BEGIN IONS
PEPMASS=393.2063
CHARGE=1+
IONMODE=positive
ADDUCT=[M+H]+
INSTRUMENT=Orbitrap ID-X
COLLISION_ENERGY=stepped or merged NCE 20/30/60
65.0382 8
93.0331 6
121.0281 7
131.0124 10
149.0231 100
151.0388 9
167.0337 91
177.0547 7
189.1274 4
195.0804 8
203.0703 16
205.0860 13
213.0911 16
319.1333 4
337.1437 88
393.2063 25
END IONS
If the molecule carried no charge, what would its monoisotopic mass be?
392.1988
Identify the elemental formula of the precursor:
C25H29O4+
MS2 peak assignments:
337.1437 C21H21O4+; 213.0911 C14H13O2+; 205.0860 C12H13O3+; 203.0703 C12H11O3+; 151.0388 C8H7O3+; 149.0231 C8H5O3+; 131.0124 C8H3O2+; 65.0382 C5H5+
Candidate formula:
C25H28O4
Class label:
Flavonoids
From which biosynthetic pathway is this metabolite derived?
Shikimates and Phenylpropanoids; Flavonoids; Flavanones
Predicted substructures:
ketone, phenol, benzene ring, prenyl
Name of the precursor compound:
Glabrol
What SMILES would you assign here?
CC(C)=CCc1cc(C2CC(=O)c3ccc(O)c(CC=C(C)C)c3O2)ccc1O
